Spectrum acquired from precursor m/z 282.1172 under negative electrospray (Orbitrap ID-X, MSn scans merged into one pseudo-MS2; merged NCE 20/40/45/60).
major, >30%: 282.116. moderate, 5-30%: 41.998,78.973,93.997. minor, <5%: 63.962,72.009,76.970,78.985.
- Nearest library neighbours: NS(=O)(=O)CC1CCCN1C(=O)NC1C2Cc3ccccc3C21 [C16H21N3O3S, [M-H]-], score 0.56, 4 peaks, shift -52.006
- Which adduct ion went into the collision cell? [M-H]-
- Formula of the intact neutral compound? C14H21NO3S
- PRECURSOR_FORMULA: C14H20NO3S-
- Which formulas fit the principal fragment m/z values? 93.997 CH4NO2S-; 78.973 HNO2S-; 63.962 O2S-; 41.998 CNO-
- Substructure-indicative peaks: 41.998 = cyanate
- Name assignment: reparixin
- Resolved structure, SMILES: CC(C)Cc1ccc(C(C)C(=O)NS(C)(=O)=O)cc1
